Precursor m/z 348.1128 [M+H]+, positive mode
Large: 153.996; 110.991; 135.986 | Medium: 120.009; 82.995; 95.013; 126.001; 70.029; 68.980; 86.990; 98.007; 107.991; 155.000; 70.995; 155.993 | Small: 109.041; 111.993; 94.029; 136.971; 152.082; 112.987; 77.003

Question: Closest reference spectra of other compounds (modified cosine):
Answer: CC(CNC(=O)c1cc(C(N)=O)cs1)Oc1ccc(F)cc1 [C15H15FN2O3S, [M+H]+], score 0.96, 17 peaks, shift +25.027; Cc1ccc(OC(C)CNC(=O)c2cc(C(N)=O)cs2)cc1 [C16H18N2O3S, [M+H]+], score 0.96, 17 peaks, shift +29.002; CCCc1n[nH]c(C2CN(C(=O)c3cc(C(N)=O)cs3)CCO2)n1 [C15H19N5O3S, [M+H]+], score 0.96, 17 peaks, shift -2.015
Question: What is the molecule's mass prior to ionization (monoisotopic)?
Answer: 347.1052
Question: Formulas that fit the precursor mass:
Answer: C15H17N5O3S (+0.9 ppm), C14H19ClFN3O4 (+2.0 ppm), C10H24Cl2N5O2P (+3.0 ppm); 81 CHNOPSFCl formulas within 10 ppm
Question: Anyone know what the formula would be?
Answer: C15H17N5O3S
Question: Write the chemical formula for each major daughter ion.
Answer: 153.996 C6H4NO2S+, 135.986 C6H2NOS+, 126.001 C5H4NOS+, 110.991 C5H3OS+, 107.991 C5H2NS+, 98.007 C4H4NS+, 82.995 C4H3S+, 70.029 C3H4NO+
Question: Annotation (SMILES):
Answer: COc1ccnc(N2CCN(C(=O)c3cc(C(N)=O)cs3)CC2)n1
Question: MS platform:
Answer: Bruker timsTOF Pro 2
Question: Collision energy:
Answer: 60 eV
Question: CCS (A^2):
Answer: 173.5
